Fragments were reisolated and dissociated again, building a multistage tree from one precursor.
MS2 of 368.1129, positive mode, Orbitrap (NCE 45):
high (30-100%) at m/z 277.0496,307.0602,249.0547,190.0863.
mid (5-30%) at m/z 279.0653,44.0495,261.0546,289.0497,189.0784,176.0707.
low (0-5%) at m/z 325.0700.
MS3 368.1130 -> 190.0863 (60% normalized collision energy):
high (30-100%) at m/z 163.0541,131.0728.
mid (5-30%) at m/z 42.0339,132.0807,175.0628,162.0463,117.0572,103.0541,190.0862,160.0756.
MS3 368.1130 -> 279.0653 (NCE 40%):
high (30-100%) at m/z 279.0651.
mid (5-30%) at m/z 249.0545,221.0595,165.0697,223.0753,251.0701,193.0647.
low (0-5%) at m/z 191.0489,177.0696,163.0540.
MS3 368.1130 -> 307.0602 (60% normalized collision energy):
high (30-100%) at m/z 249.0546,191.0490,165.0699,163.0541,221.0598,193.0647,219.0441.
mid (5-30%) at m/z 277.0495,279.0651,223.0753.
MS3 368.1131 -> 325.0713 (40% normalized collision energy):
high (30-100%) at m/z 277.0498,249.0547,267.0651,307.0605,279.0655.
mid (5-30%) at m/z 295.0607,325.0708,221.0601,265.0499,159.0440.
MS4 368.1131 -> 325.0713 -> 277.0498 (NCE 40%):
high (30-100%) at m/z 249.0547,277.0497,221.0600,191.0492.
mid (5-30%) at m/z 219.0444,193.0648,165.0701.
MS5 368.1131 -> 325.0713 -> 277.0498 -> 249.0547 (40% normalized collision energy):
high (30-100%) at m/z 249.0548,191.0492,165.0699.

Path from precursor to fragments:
C20H18NO6+ -(C9H6O4)-> C11H12NO2+
C20H18NO6+ -(C3H7NO2)-> C17H11O4+
C20H18NO6+ -(C2H7NO)-> C18H11O5+
C20H18NO6+ -(C2H5N)-> C18H13O6+ -(CH4O2)-> C17H9O4+ -(CO)-> C16H9O3+
Adduct	[M+H]+
Formula	C20H17NO6
Smiles	CN1CCc2cc3c(cc2C1C1OC(=O)c2c1ccc1c2OCO1)OCO3
Name	bicuculline
